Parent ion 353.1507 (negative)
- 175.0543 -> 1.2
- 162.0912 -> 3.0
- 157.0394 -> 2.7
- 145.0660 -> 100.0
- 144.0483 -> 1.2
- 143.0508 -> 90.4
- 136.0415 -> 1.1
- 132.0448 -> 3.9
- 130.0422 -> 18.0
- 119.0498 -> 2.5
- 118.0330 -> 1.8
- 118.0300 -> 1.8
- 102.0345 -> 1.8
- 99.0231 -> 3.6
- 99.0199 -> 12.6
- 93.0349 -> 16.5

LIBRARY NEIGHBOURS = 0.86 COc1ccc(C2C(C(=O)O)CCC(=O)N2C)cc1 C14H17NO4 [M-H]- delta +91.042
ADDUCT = [M-H]-
CANDIDATE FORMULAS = C20H22N2O4 (+0.1 ppm), C15H25F3N2O2S (-2.6 ppm), C17H23FN2O5 (-3.2 ppm), C23H24ClF (+8.2 ppm); 65 CHNOPSFCl formulas within 10 ppm
FORMULA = C20H22N2O4
FRAGMENTS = 145.0660 C10H9O-, 143.0508 C10H7O-, 130.0422 C9H6O-, 99.0199 C3H3N2O2-, 93.0349 C6H5O-
SMILES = COc1ccccc1C(=O)NCC(=O)NC1CCCc2c(O)cccc21
INSTRUMENT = Bruker timsTOF Pro 2
COLLISION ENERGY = 60 eV
CCS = 184.7
